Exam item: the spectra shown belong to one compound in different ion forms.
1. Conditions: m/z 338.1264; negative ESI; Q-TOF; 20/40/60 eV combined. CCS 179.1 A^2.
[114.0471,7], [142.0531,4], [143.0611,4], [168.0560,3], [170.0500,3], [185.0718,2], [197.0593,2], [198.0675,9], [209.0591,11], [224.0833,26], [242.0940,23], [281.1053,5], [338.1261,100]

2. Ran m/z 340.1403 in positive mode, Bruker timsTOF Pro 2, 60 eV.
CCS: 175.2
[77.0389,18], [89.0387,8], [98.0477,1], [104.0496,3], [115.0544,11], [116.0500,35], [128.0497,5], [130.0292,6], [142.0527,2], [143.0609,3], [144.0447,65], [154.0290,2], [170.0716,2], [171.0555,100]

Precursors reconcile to 339.1337 from 338.1264 as [M-H]-; 339.1330 from 340.1403 as [M+H]+.
Empirical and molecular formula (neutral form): C17H17N5O3. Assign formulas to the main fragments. from the [M+H]+ precursor, 171.0555 C10H7N2O+, 143.0609 C9H7N2+, 128.0497 C9H6N+, 77.0389 C6H5+. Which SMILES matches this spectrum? Cc1nnc(COC2CN(C(=O)c3c[nH]nc3-c3ccccc3)C2)o1.
